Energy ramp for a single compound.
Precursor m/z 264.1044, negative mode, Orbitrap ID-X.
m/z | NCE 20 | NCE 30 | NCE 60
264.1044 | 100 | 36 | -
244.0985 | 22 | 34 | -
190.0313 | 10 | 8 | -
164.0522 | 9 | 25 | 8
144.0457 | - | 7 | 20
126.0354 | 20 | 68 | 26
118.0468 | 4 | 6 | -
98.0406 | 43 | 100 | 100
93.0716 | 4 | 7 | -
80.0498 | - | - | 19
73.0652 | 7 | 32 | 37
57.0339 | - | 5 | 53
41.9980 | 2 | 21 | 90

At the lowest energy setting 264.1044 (C11H16F2NO4-) is the base peak; at the highest, 98.0406 (C5H5FN-) is.
Question: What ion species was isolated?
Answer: [M-H]-
Question: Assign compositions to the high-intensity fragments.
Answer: 244.0985 C11H15FNO4-; 98.0406 C5H5FN-; 57.0339 C3H5O-; 41.9980 CNO-
Question: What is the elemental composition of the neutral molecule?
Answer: C11H17F2NO4
Question: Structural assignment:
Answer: CC(C)(C)OC(=O)N1CC(F)(F)CC1(C)C(=O)O
